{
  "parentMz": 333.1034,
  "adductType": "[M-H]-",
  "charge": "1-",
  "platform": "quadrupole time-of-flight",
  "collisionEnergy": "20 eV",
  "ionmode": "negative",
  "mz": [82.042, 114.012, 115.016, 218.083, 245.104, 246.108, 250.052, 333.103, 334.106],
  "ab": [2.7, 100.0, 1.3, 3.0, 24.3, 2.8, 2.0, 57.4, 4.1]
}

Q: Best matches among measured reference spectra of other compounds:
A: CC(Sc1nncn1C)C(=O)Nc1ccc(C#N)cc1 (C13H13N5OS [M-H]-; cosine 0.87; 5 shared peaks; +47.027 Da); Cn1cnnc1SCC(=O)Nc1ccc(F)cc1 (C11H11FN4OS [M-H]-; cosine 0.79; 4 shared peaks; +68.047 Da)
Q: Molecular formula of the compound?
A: C15H18N4O3S
Q: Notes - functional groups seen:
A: amide; thioether; benzene ring
Q: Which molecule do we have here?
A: N-(3,4-dihydro-2H-1,5-benzodioxepin-7-yl)-2-[(4-methyl-4H-1,2,4-triazol-3-yl)sulfanyl]propanamide
Q: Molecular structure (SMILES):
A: CC(Sc1nncn1C)C(=O)Nc1ccc2c(c1)OCCCO2
